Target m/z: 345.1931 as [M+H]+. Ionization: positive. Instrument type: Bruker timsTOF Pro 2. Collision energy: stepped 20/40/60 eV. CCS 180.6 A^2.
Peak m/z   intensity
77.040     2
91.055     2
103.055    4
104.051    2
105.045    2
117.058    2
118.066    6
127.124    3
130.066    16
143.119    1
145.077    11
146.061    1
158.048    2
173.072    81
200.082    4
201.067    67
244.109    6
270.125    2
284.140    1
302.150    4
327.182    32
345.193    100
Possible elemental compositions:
C11H24N10OS (+0.9 ppm), C18H24N4O3 (+2.9 ppm), C14H29FO8 (+3.4 ppm), C9H29N8O2PS (-3.9 ppm); 42 CHNOPSFCl formulas within 10 ppm
Neutral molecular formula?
C18H24N4O3
Formula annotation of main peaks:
327.182 C18H23N4O2+, 201.067 C11H9N2O2+, 173.072 C10H9N2O+
Top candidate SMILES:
C1CN(CC(C)O)CCN1C(=O)c1cccc(-n2c(C)c[nH]c2=O)c1
Compound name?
1-{3-[4-(2-hydroxypropyl)piperazine-1-carbonyl]phenyl}-5-methyl-2,3-dihydro-1H-imidazol-2-one
